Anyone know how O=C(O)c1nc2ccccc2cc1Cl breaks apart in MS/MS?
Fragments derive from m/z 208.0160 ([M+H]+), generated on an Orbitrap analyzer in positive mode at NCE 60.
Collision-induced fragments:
mz,intensity
162.0106,999
127.0417,685
180.0213,418
144.0446,172
126.0340,93
116.0496,35
